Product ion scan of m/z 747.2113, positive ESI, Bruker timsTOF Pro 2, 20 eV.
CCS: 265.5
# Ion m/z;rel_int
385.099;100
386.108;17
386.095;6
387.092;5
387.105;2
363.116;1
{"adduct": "[2M+Na]+", "neutral_mass": "362.1100", "formula": "C18H19FN2O3S", "precursor_ion": "C36H38F2N4NaO6S2+"}
